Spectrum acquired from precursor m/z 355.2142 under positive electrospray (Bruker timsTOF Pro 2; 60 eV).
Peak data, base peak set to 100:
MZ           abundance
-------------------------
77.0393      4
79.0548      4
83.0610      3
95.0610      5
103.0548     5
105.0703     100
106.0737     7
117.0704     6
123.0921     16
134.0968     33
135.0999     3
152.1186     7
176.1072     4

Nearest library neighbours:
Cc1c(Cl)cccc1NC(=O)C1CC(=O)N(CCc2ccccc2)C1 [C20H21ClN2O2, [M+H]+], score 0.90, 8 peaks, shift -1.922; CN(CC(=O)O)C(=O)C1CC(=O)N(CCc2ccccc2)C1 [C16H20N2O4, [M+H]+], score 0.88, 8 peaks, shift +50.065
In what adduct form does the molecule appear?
[M+H]+
Formula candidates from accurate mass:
C16H34O6S (-1.9 ppm), C12H31ClN8S (-3.3 ppm), C20H26N4O2 (+3.8 ppm), C17H36ClO3P (-6.0 ppm); 37 CHNOPSFCl formulas within 10 ppm
Neutral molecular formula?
C20H26N4O2
If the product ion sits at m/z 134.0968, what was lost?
C11H15N3O2
Inferred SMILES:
c1(CCN(CC(=O)N2CCC(c3nccn3C)C2)C(C)=O)ccccc1
